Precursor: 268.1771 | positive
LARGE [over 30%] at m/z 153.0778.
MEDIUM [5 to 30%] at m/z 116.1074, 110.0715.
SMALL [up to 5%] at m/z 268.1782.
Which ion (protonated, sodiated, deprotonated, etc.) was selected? [M+H]+
Neutral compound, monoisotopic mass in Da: 267.1695
Candidate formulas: C12H21N5O2 (+1.1 ppm), C9H22FN5O3 (-3.2 ppm), C10H26N3O3P (-5.1 ppm), C11H26ClN3O2 (-5.7 ppm); 6 CHNOPSFCl formulas within 10 ppm
Provide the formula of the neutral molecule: C12H21N5O2
Can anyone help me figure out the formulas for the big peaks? 153.0778 C6H9N4O+, 116.1074 C6H14NO+, 110.0715 C5H8N3+
What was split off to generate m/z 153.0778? C6H13NO
Translate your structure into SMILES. CCn1cnnc1CNC(=O)N1CC(C)OCC1C
MS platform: Bruker timsTOF Pro 2
CE: 20 eV
CCS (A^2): 165.7
